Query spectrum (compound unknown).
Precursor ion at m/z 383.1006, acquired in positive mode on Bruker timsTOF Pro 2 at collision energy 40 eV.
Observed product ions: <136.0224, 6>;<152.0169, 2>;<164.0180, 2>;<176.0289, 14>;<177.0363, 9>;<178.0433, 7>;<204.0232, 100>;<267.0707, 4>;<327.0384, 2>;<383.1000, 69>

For [M+H]+ the neutral molecule weighs 383.1006 - 1.0073 = 382.0933.
Accurate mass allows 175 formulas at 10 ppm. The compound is C19H18N4OS2 (+2.9 ppm, 13 rings plus double bonds).
Major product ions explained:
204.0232 C9H6N3OS+, loss of C10H13NS
178.0433 C8H8N3S+, loss of C11H11NOS
177.0363 C10H9OS+, loss of C9H10N4S
176.0289 C8H6N3S+, loss of C11H13NOS
136.0224 C7H6NS+, loss of C12H13N3OS
Likely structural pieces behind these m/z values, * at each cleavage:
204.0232 *C(=O)c1sc(-c2ncccn2)nc1C
178.0433 *c1sc(-c2ncccn2)nc1C
176.0289 *c1sc(-c2ncccn2)nc1C
Final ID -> Cc1nc(-c2ncccn2)sc1C(=O)N1CC(C)CSc2ccccc21 | C19H18N4OS2
